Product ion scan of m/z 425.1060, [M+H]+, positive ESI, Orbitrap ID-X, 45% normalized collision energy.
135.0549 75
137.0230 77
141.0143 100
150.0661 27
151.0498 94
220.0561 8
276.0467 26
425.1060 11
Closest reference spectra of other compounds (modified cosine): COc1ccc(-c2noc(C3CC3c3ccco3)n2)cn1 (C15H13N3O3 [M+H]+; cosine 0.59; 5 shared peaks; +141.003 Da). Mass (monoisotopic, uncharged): 424.0983. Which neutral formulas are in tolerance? C21H20ClF3N2S (-0.1 ppm), C18H23F3O4S2 (-0.6 ppm), C21H14F2N4O4 (+1.0 ppm), C16H18ClFN8OS (-2.3 ppm), C17H23Cl2FN2O5 (+4.5 ppm); 134 CHNOPSFCl formulas within 5 ppm. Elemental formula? C21H14F2N4O4. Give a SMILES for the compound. o1nc(-c2ccc(OC)nc2)nc1-c1ccc(NC(=O)c2cc(F)cc(F)c2)cc1O.
